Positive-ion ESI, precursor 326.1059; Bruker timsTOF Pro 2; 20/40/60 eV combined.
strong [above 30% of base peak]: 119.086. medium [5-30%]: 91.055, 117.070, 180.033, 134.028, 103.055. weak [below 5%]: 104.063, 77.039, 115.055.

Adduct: [M+H]+
Neutral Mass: 325.0984
Precursor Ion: C15H20NO5S+
Fragments: 180.033 C5H10NO4S+, 134.028 C4H8NO2S+, 119.086 C9H11+, 117.070 C9H9+, 104.063 C8H8+, 103.055 C8H7+, 91.055 C7H7+, 77.039 C6H5+
Diagnostic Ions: 91.055 = benzyl/tropylium; 77.039 = phenyl
Formula: C15H19NO5S
Rdbe: 7
Groups: carboxylic acid; amide; sulfone; benzene ring
Smiles: CCc1ccccc1CC(=O)N1CCS(=O)(=O)CC1C(=O)O
